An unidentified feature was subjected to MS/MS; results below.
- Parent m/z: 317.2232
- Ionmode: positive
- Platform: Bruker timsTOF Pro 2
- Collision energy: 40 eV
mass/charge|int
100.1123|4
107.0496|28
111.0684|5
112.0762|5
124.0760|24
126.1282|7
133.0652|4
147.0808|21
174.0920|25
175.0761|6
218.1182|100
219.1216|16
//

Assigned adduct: [M+H]+. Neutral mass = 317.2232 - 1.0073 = 316.2159 Da.
A 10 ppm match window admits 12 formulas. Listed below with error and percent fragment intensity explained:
C16H29FN2O3 -0.9 ppm, 18%
C19H28N2O2 +2.7 ppm, 94%
C9H26F2N8O2 +3.9 ppm, 57%
C12H25FN8O +7.6 ppm, 30%
Fragment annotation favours C19H28N2O2, with a +2.7 ppm error and RDBE of 7.
Annotated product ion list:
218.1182 C13H16NO2+, loss of C6H13N
175.0761 C11H11O2+, loss of C8H18N2
174.0920 C11H12NO+, loss of C8H17NO
147.0808 C10H11O+, loss of C9H18N2O
126.1282 C8H16N+, loss of C11H13NO2
124.0760 C7H10NO+, loss of C12H19NO
107.0496 C7H7O+, loss of C12H22N2O; hydroxybenzyl
What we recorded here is 1-[(4-hydroxyphenyl)methyl]-N-[2-(3-methylpiperidin-1-yl)ethyl]cyclopropane-1-carboxamide, with formula C19H28N2O2 and SMILES CC1CCCN(CCNC(=O)C2(Cc3ccc(O)cc3)CC2)C1.
